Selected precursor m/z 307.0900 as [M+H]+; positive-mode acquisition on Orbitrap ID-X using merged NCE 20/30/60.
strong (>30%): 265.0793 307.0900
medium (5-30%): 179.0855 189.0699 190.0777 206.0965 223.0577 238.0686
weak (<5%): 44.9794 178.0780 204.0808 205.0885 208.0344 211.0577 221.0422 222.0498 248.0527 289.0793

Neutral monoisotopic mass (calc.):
306.0827
Elemental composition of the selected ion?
C18H15N2OS+
Major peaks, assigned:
265.0793 C16H13N2S+
Propose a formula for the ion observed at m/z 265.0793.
C16H13N2S+
What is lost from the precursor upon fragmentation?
C2H2O (ketene) to 265.0793
Give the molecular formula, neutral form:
C18H14N2OS
Unsaturation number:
13
Predicted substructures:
amide, benzene ring, thiazole
In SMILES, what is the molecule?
CC(=O)Nc1nc(-c2ccc3c(c2)Cc2ccccc2-3)cs1
Which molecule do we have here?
N-[4-(9H-fluoren-2-yl)-1,3-thiazol-2-yl]acetamide
